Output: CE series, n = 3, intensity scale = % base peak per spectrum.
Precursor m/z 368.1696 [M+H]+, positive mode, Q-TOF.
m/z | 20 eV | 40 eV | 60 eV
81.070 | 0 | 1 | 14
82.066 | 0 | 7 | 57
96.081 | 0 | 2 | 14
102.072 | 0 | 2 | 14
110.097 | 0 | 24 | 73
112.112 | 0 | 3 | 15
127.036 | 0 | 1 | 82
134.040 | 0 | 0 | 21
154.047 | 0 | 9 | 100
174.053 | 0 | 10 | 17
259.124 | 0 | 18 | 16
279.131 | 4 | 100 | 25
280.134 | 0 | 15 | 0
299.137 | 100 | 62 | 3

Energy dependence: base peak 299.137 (C15H18F3N2O+) at low CE -> 154.047 (C8H6F2N+) at high CE.
1. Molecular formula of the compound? C17H20F3N5O
2. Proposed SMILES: O=C(CN1CCC(Cn2ccnn2)CC1)Nc1ccccc1C(F)(F)F
